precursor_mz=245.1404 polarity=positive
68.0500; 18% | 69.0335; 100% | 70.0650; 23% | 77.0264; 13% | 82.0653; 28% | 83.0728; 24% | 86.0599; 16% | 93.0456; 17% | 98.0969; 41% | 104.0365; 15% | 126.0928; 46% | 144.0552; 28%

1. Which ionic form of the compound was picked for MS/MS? [M+H]+
2. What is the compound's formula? C13H16N4O
3. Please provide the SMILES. CC(CN1CCCC1=O)Nc1ccc(C#N)nc1
4. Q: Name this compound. 5-{[1-(2-oxopyrrolidin-1-yl)propan-2-yl]amino}pyridine-2-carbonitrile
5. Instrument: Bruker timsTOF Pro 2
6. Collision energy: 60 eV
7. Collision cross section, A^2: 159.9
